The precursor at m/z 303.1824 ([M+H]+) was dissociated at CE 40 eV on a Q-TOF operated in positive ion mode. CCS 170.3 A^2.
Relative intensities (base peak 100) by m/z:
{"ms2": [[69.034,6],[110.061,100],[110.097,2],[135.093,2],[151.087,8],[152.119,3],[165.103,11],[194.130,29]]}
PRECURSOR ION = C16H23N4O2+
FORMULA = C16H22N4O2
RDBE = 8
SMILES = Cc1nnc(C23CCCC2CN(Cc2nc(C)oc2C)C3)o1
